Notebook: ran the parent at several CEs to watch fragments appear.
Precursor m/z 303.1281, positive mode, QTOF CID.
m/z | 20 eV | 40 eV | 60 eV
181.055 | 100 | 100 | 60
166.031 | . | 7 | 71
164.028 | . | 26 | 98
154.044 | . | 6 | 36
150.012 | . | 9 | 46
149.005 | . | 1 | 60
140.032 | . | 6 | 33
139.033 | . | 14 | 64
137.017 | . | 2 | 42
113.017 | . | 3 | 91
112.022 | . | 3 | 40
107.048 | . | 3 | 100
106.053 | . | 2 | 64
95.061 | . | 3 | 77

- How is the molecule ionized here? [M+H]+
- State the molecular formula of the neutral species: C15H18N4OS
- Proposed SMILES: C=CCC(CC=C)C(=O)Nc1nc(-c2cnn(C)c2)cs1
